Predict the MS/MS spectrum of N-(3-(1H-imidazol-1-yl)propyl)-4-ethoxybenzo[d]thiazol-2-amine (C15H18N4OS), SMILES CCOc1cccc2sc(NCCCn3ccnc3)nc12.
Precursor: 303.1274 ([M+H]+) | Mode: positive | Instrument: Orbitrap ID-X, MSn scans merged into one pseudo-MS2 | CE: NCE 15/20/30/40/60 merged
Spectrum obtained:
|mass/charge|Abund|ion|
|---|---|---|
|235.0901|100|C12H15N2OS+|
|179.0274|28|C8H7N2OS+|
|206.0509|25|C10H10N2OS+|
|207.0587|25|C10H11N2OS+|
|303.1278|14|C15H19N4OS+|
|191.0273|14|C9H7N2OS+|
|178.0322|10|C9H8NOS+|
|205.0431|8|C10H9N2OS+|
